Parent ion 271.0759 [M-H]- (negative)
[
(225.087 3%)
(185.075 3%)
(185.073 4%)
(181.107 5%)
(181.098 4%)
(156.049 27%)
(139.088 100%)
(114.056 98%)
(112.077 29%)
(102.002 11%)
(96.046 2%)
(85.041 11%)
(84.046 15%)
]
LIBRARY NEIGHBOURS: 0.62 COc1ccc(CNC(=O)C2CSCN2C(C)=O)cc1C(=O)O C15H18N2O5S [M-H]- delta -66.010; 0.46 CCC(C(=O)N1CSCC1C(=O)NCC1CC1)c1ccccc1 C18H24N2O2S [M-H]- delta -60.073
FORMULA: C11H16N2O4S
FRAGMENTS: 156.049 C7H10NOS-; 139.088 C7H11N2O-; 114.056 C5H8NO2-; 112.077 C6H10NO-; 84.046 C4H6NO-
RDBE: 5
GROUPS: carboxylic acid; amide; thioether; pyrrolidine
SMILES: CC(=O)N1CSCC1C(=O)N1CCC(C(=O)O)C1
NAME: 1-(3-acetyl-1,3-thiazolidine-4-carbonyl)pyrrolidine-3-carboxylic acid
INSTRUMENT: Bruker timsTOF Pro 2
COLLISION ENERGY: 40 eV
CCS: 161.6
